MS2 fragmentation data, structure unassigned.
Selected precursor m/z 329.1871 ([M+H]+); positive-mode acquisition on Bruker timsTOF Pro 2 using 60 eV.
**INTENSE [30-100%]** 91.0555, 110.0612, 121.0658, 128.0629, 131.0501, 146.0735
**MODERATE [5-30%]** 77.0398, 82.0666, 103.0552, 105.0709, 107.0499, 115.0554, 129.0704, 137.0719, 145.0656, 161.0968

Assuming [M+H]+, what neutral mass results? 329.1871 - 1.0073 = 328.1798 Da.
For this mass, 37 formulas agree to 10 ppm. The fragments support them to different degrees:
C12H24N8OS +1.4 ppm, 100%
C19H24N2O3 +3.4 ppm, 100%
C13H25N6O2P +6.6 ppm, 100%
C14H22F2N6O -7.6 ppm, 100%
Tied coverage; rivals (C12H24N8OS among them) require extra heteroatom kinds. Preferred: C19H24N2O3, +3.4 ppm, RDBE 9.
Consistent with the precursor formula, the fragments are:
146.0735 C10H10O+, loss of C9H15N2O2
131.0501 C9H7O+, loss of C10H18N2O2
128.0629 C10H8+, loss of C9H17N2O3
121.0658 C8H9O+, loss of C11H16N2O2
110.0612 C6H8NO+, loss of C13H17NO2
103.0552 C8H7+, loss of C11H18N2O3
91.0555 C7H7+, loss of C12H18N2O3; benzyl/tropylium
The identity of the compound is COc1ccc(C2CCN(C(=O)CCc3c(C)noc3C)C2)cc1, formula C19H24N2O3.
